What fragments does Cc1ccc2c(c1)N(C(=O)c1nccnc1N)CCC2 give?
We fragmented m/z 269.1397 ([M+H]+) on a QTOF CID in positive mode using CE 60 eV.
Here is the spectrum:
{"mz": [67.029,94.040,117.058,120.081,130.066,131.073,132.080,146.097],
 "intensity": [86,100,6,40,10,18,12,23],
 "label": ["","C4H4N3+","C8H7N+","C8H10N+","C9H8N+","C9H9N+","C9H10N+","C10H12N+"]}
